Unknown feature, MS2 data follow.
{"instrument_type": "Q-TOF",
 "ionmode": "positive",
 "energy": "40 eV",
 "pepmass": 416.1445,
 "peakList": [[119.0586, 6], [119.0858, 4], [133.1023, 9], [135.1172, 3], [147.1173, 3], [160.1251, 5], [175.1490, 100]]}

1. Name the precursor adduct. [M+Na]+
2. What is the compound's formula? C19H27N3O2S2
3. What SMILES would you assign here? Cc1cc(C(C)(C)C)cc(C)c1CS(=O)(=O)c1nnc(N2CCCC2)s1
